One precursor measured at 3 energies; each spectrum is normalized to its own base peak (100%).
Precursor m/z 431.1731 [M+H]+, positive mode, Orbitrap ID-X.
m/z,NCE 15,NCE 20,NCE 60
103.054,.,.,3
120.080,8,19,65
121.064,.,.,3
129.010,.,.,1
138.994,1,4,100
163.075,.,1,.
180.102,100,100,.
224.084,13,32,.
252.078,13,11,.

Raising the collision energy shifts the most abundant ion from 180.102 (C10H14NO2+) to 138.994 (C7H4ClO+).
1. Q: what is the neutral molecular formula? C23H27ClN2O4
2. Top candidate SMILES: COC(=O)C(Cc1ccccc1)NC(=O)C(CC(C)C)NC(=O)c1ccc(Cl)cc1
